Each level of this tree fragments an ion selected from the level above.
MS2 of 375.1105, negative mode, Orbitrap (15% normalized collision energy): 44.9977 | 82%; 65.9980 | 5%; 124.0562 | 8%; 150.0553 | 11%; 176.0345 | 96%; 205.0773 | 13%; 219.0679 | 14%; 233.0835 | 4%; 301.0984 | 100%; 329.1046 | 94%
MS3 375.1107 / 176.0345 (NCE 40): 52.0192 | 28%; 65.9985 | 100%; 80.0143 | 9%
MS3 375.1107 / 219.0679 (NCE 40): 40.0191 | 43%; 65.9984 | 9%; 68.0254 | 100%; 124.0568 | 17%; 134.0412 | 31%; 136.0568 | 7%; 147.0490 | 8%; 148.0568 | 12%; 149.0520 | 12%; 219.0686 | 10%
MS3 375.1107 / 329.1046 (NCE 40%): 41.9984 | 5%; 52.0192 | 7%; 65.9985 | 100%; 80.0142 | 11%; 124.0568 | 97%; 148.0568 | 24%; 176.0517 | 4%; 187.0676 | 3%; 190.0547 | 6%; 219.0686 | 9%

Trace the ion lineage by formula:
C17H16FN4O5-, minus CH2O2 gives C16H14FN4O3-
1. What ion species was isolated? [M+HCOO]-
2. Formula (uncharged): C16H15FN4O3
3. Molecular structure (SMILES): c1ccc(C(O)Cn2cc(C(=O)Nc3cccc(F)c3C)nn2)o1
